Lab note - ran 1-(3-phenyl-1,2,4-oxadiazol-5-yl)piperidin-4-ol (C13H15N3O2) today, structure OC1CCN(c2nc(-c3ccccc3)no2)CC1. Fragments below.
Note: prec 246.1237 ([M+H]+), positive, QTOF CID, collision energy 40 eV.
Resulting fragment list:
strong (>30%): 84.0812
medium (5-30%): 128.0711 104.0500 82.0656 77.0391 145.0405
weak (<5%): 67.0543 85.0659 100.0404
Collision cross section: 158.3
